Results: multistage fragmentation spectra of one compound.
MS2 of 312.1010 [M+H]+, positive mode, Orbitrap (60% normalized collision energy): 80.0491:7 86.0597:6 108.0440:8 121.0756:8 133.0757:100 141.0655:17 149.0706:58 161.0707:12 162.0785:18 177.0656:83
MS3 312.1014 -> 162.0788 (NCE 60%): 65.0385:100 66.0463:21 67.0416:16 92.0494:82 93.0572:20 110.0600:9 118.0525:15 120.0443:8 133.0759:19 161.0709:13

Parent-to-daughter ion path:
C13H18N3O4S+ -(C4H8NO3S)-> C9H10N2O+
Q: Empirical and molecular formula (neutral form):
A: C13H17N3O4S
Q: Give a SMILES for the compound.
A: Cc1[nH]nc(-c2ccc(S(=O)(=O)N3CCOCC3)o2)c1C
Q: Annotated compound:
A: 4-{[5-(3,4-DIMETHYL-1H-PYRAZOL-5-YL)FURAN-2-YL]SULFONYL}MORPHOLINE
